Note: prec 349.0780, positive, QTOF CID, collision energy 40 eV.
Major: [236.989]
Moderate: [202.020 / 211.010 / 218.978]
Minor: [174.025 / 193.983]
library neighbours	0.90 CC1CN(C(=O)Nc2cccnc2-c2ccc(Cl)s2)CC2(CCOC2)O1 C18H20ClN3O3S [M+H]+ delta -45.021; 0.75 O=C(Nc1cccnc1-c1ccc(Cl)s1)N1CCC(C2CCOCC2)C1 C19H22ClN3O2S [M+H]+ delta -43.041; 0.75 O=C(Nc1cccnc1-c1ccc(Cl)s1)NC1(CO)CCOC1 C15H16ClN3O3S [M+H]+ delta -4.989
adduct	[M+H]+
formula	C17H17ClN2O2S
groups	amide, pyridine, thiophene, aryl chloride
smiles	O=C(Nc1cccnc1-c1ccc(Cl)s1)C1CCOC1C1CC1
